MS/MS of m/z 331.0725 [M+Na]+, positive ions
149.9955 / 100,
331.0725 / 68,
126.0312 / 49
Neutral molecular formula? C17H13ClN4
Give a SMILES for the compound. Clc1ccc(NN=C(c2ccccc2)c2ccccn2)nc1
Proper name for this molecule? JIB 04
MS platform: Orbitrap ID-X
CE: NCE 30
